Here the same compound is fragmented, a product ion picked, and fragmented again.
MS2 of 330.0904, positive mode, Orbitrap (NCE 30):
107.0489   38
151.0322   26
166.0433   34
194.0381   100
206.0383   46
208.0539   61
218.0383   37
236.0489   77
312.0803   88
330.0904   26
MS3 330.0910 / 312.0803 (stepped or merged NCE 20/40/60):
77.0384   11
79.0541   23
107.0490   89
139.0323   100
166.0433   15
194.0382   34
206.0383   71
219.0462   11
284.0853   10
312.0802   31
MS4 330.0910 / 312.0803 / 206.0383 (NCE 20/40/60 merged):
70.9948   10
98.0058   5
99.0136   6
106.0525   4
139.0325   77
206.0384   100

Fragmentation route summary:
C16H16N3O3S+, minus H2O gives C16H14N3O2S+, minus C7H6O gives C9H8N3OS+
{"adduct": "[M+H]+", "formula": "C16H15N3O3S", "smiles": "Cc1nc2scc(C)n2c(=O)c1NC(=O)COc1ccccc1"}
